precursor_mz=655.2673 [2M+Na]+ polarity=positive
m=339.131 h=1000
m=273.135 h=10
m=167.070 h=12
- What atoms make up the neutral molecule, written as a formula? C15H19F3N2O2
- Precursor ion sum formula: C30H38F6N4NaO4+
- Instrument: Bruker timsTOF Pro 2
- Collision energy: stepped 20/40/60 eV
- Collision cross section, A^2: 241.5
